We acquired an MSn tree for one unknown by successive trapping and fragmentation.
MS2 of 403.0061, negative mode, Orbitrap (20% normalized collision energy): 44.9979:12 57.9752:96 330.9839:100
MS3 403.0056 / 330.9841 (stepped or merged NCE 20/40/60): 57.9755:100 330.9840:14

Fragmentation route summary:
C17H11N2O6S2-, minus C3H4O2 gives C14H7N2O4S2-
Q: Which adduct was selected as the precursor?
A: [M-H]-
Q: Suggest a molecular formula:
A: C17H12N2O6S2
Q: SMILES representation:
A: O=C(O)CCN1C(=O)C(=Cc2ccc(-c3ccc([N+](=O)[O-])cc3)o2)SC1=S
